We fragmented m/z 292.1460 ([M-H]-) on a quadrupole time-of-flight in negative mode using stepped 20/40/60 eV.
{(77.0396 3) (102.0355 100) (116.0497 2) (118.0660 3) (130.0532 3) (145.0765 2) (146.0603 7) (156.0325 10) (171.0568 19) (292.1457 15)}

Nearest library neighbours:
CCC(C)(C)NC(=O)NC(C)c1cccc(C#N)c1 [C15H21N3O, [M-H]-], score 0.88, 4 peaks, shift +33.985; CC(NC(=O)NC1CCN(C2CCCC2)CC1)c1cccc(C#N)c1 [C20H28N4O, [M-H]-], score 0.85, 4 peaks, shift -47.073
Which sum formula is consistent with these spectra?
C18H19N3O
Major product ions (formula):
171.0568 C10H7N2O-, 156.0325 C9H4N2O-, 102.0355 C7H4N-
Compound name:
3-[1-(4-cyanophenyl)ethyl]-1-(1-phenylethyl)urea
Elucidated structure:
CC(NC(=O)NC(C)c1ccc(C#N)cc1)c1ccccc1
